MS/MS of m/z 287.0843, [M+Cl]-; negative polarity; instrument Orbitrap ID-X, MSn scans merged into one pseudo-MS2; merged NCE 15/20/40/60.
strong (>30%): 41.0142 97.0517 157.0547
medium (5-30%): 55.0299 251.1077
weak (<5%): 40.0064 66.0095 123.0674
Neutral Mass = 252.1157
Precursor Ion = C10H16ClN6S-
Fragments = 157.0547 C5H9N4S-; 97.0517 C3H5N4-; 41.0142 CHN2-
Formula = C10H16N6S
Rdbe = 6
Class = Azoles / Imidazoles
Groups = nitrile, guanidine, thioether, imidazole
Smiles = CN=C(NC#N)NCCSCc1nc[nH]c1C
Name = cimetidine
